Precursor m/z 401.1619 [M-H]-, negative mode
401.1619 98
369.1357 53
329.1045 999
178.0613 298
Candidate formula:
C20H23FN4O4
Molecular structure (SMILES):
C(COC)Cn1c(C(=O)Nc2ccc(C)c(F)c2)cc2c(=O)n(C)c(=O)n(C)c21
MS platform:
Orbitrap ID-X
Which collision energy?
NCE 30
